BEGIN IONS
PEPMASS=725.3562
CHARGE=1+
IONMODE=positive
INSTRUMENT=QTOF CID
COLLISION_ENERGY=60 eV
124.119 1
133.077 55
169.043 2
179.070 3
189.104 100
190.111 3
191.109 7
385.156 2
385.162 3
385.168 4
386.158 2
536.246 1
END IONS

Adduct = [2M+H]+
Neutral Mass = 362.1743
Formula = C21H22N4O2
Fragments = 189.104 C11H13N2O+; 133.077 C8H9N2+
Smiles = C(c1nc(CCc2ccccc2)no1)N1CC(C)C(=O)Nc2ccccc21
